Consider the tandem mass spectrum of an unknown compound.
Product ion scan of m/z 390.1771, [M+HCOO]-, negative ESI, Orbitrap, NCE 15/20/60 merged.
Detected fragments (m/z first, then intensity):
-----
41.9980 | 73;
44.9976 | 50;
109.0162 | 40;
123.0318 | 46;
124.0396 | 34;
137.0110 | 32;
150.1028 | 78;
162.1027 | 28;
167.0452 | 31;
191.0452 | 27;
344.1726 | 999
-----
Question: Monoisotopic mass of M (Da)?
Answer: 345.1801
Question: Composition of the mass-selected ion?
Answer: C18H24N5O5-
Question: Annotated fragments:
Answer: 150.1028 C8H12N3-; 124.0396 C6H6NO2-; 41.9980 CNO-
Question: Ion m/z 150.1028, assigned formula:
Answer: C8H12N3-
Question: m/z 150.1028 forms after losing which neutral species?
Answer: C10H12N2O5
Question: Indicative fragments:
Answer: 41.9980 = cyanate
Question: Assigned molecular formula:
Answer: C17H23N5O3
Question: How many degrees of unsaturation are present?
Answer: 9
Question: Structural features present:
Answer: amide; methoxy; pyridine; piperidine
Question: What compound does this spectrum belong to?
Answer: 3-[4-(5-ETHYL-4H-1,2,4-TRIAZOL-3-YL)PIPERIDINE-1-CARBONYL]-2,6-DIMETHOXYPYRIDINE
Question: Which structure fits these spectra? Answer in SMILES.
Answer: CCc1nc(C2CCN(C(=O)c3ccc(OC)nc3OC)CC2)n[nH]1
